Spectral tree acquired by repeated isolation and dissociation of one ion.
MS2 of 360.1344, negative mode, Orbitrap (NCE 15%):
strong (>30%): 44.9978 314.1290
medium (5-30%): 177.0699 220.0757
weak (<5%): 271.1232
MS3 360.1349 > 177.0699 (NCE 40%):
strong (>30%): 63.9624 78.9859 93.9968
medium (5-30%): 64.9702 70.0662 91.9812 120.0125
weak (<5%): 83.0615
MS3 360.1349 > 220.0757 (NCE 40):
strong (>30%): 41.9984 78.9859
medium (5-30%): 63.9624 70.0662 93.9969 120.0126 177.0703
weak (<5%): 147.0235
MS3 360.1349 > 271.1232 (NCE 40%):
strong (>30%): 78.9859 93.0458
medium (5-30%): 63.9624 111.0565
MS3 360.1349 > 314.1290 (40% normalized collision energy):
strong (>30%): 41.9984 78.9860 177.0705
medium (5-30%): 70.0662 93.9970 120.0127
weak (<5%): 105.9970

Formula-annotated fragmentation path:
C13H22N5O5S- -(C7H9N3O3)-> C6H13N2O2S-
C13H22N5O5S- -(C6H8N2O2)-> C7H14N3O3S-
C13H22N5O5S- -(CH2O2)-> C12H20N5O3S-
1. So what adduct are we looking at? [M+HCOO]-
2. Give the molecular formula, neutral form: C12H21N5O3S
3. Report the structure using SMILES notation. Cc1[nH]ncc1CNC(=O)N1CCCN(S(C)(=O)=O)CC1
